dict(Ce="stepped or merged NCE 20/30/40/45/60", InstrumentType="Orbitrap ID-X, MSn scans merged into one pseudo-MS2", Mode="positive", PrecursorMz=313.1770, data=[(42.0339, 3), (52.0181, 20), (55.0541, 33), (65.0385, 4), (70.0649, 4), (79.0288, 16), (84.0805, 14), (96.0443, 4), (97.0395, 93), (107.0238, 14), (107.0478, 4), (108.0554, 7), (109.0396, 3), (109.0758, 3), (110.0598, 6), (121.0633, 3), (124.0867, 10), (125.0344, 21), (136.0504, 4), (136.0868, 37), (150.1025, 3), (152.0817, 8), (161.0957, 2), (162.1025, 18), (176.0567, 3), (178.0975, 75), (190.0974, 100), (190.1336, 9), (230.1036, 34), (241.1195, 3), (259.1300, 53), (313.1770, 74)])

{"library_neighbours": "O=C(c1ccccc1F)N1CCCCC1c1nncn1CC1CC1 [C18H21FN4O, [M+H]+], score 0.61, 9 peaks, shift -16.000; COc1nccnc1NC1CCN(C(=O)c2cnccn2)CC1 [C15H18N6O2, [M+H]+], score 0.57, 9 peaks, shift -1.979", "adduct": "[M+H]+", "formula": "C16H20N6O", "diagnostic_ions": "84.0805 = tetrahydropyridinium (piperidine type)", "smiles": "O=C(c1cnccn1)N1CCCCC1c1nncn1CC1CC1", "name": "2-{2-[4-(CYCLOPROPYLMETHYL)-4H-1,2,4-TRIAZOL-3-YL]PIPERIDINE-1-CARBONYL}PYRAZINE"}
